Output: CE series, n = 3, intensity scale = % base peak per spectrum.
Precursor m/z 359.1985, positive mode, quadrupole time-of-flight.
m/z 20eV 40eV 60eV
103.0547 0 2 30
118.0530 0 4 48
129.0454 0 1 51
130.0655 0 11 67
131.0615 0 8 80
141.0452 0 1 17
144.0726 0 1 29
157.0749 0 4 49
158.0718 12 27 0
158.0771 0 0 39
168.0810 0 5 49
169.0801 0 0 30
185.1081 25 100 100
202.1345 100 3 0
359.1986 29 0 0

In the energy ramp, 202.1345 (C12H16N3+) starts as the base peak and 185.1081 (C12H13N2+) ends as it.
1. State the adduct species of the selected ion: [M+H]+
2. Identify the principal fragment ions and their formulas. 202.1345 C12H16N3+; 185.1081 C12H13N2+; 168.0810 C12H10N+; 158.0718 C9H8N3+; 157.0749 C10H9N2+; 141.0452 C9H5N2+; 131.0615 C8H7N2+; 130.0655 C9H8N+
3. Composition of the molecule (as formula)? C21H22N6
4. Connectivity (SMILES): C(#N)c1ccccc1N1CCCC(NCc2c[nH]nc2-c2cccnc2)C1
